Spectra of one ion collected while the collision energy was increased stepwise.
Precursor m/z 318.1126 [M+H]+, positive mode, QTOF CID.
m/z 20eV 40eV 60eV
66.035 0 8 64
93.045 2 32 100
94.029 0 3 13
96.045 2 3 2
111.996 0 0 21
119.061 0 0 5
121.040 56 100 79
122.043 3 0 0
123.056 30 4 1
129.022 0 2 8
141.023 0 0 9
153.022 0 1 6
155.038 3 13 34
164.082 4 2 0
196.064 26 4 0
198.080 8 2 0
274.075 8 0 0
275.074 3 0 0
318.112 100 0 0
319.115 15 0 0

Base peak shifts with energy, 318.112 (C15H17ClN5O+) first, then 93.045 (C5H5N2+) at the top of the ramp.
1. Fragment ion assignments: 196.064 C9H11ClN3+; 155.038 C7H8ClN2+; 123.056 C6H7N2O+; 121.040 C6H5N2O+; 111.996 C5H3ClN+; 94.029 C5H4NO+; 93.045 C5H5N2+; 66.035 C4H4N+
2. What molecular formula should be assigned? C15H16ClN5O
3. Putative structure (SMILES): Cc1ncncc1C(=O)N1CCN(c2ccc(Cl)cn2)CC1
